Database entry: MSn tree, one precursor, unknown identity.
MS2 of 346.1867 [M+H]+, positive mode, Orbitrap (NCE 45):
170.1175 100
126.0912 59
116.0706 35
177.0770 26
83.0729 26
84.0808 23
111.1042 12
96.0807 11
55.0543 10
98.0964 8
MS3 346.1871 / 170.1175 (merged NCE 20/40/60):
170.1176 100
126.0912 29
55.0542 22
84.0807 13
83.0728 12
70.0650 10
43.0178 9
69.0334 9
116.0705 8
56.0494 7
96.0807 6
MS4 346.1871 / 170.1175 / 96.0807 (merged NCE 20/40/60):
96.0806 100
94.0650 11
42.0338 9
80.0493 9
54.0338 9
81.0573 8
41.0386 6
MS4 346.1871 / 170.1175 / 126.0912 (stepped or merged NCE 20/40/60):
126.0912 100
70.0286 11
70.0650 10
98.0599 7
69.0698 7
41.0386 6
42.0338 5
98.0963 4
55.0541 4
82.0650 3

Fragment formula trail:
C17H24N5O3+, minus C8H8N4O gives C9H16NO2+, minus C3H6O2 gives C6H10N+
C17H24N5O3+, minus C8H8N4O gives C9H16NO2+, minus C2H4O gives C7H12NO+
{"formula": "C17H23N5O3", "smiles": "Cn1cc(-c2cnc(OC3CCN(C4COCC4O)CC3)nc2)cn1", "name": "4-(4-{[5-(1-methyl-1H-pyrazol-4-yl)pyrimidin-2-yl]oxy}piperidin-1-yl)oxolan-3-ol"}
